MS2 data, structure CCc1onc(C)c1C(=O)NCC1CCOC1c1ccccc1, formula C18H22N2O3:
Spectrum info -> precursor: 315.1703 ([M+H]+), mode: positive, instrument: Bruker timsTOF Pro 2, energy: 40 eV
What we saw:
mz,intensity
82.0302,20
91.0554,3
115.0552,6
117.0708,3
127.0557,5
128.0631,28
138.0558,100
143.0865,15
Collision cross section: 176.1
